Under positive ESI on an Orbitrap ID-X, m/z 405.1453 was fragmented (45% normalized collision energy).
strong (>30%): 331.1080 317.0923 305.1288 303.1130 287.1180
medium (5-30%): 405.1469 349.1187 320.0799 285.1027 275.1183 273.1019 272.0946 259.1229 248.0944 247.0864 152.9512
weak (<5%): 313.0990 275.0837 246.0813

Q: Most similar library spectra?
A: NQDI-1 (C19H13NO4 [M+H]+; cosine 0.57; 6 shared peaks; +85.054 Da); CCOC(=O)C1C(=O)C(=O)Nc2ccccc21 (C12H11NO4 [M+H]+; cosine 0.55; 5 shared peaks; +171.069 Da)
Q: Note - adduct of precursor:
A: [M+H]+
Q: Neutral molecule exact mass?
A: 404.1372
Q: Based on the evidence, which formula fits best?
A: C23H20N2O5
Q: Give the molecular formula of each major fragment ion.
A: 331.1080 C20H15N2O3+; 317.0923 C19H13N2O3+; 305.1288 C19H17N2O2+; 303.1130 C19H15N2O2+; 287.1180 C19H15N2O+; 285.1027 C19H13N2O+; 275.1183 C18H15N2O+; 248.0944 C16H12N2O+
Q: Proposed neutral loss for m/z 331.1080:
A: C3H6O2
Q: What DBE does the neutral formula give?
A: 15
Q: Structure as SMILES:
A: CCC(=O)OC1(CC)C(=O)OCc2c1cc1n(c2=O)Cc2cc3ccccc3nc2-1
Q: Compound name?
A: Camptothecin-20-O-propionate
